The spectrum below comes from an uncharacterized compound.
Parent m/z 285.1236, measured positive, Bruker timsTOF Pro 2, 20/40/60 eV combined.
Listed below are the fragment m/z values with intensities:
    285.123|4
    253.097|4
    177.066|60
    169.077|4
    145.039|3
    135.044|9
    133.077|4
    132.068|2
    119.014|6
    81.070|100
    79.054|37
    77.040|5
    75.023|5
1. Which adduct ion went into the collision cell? [M+H-H2O]+
2. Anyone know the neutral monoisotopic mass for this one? 302.1267
3. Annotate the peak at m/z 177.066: C9H9N2O2+
4. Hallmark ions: 77.040 = phenyl
5. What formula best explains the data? C16H18N2O4
6. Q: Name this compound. methyl 4-{5-[(1-hydroxycyclopentyl)methyl]-1,2,4-oxadiazol-3-yl}benzoate
7. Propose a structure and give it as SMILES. COC(=O)c1ccc(-c2noc(CC3(O)CCCC3)n2)cc1
